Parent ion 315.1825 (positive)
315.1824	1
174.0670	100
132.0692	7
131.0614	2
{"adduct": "[M+H]+", "neutral_mass": "314.1743", "formula": "C17H22N4O2", "fragments": "174.0670 C9H8N3O+; 132.0692 C8H8N2+", "smiles": "O=C(NCc1ccn2ccnc2c1)N1CCOC2(CCCC2)C1", "instrument": "Bruker timsTOF Pro 2", "collision_energy": "40 eV", "ccs": "182.3"}
